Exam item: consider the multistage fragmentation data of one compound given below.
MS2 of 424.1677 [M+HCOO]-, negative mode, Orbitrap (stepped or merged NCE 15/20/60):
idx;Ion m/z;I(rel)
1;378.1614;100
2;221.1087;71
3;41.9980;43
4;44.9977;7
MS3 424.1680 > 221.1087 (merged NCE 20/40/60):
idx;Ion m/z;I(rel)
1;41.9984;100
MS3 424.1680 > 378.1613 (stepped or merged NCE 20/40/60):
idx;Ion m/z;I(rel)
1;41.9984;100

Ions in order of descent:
C23H23FN3O4- -(CH2O2)-> C22H21FN3O2-
Question: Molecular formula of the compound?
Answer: C22H22FN3O2
Question: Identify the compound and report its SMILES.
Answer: O=C(NCc1c[nH]c(=O)c2ccccc12)N1CCCCC1c1ccc(F)cc1
